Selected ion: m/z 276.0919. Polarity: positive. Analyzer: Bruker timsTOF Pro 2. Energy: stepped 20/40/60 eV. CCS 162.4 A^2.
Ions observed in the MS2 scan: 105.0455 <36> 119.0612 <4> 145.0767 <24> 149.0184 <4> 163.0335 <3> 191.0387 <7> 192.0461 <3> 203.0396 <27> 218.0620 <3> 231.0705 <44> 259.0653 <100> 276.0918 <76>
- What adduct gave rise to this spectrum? [M+H]+
- Assigned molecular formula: C12H13N5OS
- Best-matching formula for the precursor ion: C12H14N5OS+
- Annotate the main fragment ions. 259.0653 C12H11N4OS+, 231.0705 C11H11N4S+, 203.0396 C9H7N4S+
- Molecular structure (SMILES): C=CCn1c(SCC(N)=O)nnc1-c1ccncc1
